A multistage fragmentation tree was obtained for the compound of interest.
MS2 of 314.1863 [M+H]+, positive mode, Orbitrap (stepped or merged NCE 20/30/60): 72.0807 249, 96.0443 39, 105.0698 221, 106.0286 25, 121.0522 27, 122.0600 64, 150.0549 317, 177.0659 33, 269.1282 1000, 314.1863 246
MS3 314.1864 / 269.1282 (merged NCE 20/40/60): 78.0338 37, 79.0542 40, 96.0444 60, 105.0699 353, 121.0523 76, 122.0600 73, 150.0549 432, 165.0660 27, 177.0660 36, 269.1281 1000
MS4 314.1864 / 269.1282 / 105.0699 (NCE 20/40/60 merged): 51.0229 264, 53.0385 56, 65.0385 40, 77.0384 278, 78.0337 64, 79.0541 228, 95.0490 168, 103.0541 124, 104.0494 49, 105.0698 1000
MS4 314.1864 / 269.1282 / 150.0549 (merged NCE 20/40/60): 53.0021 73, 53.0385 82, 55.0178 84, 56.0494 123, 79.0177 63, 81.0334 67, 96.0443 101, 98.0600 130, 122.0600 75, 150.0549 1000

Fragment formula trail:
C18H24N3O2+, minus C2H7N gives C16H17N2O2+, minus C8H8N2O2 gives C8H9+
C18H24N3O2+, minus C2H7N gives C16H17N2O2+, minus C8H9N gives C8H8NO2+
formula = C18H23N3O2
smiles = Cc1cccc(CNC(=O)c2ccc(=O)n(CCN(C)C)c2)c1
name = 1-[2-(DIMETHYLAMINO)ETHYL]-N-[(3-METHYLPHENYL)METHYL]-6-OXO-1,6-DIHYDROPYRIDINE-3-CARBOXAMIDE
